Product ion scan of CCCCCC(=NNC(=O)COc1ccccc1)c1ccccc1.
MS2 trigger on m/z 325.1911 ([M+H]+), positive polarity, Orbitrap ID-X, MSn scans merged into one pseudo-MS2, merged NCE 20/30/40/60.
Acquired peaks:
Major (>30%)	104.0494 [C7H6N+],174.1277 [C12H16N+],231.1492 [C14H19N2O+],325.1908 [C20H25N2O2+]
Moderate (5-30%)	51.0229,77.0385 [C6H5+],91.0542 [C7H7+],95.0491 [C6H7O+]
